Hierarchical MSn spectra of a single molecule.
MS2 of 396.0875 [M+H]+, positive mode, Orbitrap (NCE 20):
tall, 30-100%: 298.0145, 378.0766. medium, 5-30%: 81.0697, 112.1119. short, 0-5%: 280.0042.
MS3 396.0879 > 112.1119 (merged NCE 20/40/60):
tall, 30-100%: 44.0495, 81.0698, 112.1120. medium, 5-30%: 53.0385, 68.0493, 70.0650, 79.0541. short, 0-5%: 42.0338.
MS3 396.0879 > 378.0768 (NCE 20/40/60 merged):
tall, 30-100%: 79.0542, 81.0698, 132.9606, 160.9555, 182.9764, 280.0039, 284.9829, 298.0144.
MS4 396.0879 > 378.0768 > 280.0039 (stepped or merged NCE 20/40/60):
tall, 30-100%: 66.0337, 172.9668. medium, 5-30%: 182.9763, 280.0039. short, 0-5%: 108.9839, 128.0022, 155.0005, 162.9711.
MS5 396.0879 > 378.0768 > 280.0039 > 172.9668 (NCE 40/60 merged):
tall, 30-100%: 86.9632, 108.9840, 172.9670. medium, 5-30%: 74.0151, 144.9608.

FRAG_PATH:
C18H20Cl2N3O3+ -(C11H6Cl2N2O3)-> C7H14N+
C18H20Cl2N3O3+ -(H2O)-> C18H18Cl2N3O2+ -(C6H10O)-> C12H8Cl2N3O+
Best-fit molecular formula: C18H19Cl2N3O3. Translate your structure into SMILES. CN(CC1(O)CCCC1)C(=O)c1ccc(Oc2cccc(Cl)c2Cl)nn1.
